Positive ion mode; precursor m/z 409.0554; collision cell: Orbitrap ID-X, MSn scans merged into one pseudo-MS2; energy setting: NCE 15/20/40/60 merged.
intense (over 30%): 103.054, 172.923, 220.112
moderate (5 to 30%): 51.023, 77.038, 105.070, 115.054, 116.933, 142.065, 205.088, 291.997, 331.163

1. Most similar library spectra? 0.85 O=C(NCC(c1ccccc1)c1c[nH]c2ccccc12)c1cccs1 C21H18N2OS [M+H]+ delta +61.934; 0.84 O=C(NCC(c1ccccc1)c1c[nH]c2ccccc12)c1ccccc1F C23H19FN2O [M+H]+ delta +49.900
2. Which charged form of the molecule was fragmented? [M+H]+
3. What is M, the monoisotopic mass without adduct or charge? 408.0473
4. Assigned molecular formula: C21H17BrN2O2
5. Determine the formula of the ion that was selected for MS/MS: C21H18BrN2O2+
6. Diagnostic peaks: 77.038 = phenyl
7. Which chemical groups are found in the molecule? amide, benzene ring, indole, furan, aryl bromide
8. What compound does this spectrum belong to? 5-bromo-N-[2-(1H-indol-3-yl)-2-phenylethyl]furan-2-carboxamide
9. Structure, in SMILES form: O=C(NCC(c1ccccc1)c1c[nH]c2ccccc12)c1ccc(Br)o1
